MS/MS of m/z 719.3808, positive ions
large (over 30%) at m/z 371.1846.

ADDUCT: [2M+Na]+
NEUTRAL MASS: 348.1950
FORMULA: C21H24N4O
FRAGMENTS: 371.1846 C21H24N4NaO+
INSTRUMENT: Bruker timsTOF Pro 2
COLLISION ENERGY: 40 eV
CCS: 261.6
